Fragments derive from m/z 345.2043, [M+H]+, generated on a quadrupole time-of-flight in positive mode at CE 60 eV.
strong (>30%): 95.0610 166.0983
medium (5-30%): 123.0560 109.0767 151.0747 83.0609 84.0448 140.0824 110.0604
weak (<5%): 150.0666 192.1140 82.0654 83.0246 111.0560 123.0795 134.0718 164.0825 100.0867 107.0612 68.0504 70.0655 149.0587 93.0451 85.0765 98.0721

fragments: 166.0983 C8H12N3O+, 123.0560 C6H7N2O+, 109.0767 C6H9N2+, 95.0610 C5H7N2+, 83.0609 C4H7N2+
formula: C17H24N6O2
rdbe: 9
groups: amide, methoxy, aniline nitrogen, piperazine, pyrazole, pyrimidine
smiles: c1(N2CCN(C(=O)CCc3cnn(C)c3)CC2)nc(C)cc(OC)n1
name: 1-[4-(4-methoxy-6-methylpyrimidin-2-yl)piperazin-1-yl]-3-(1-methyl-1H-pyrazol-4-yl)propan-1-one
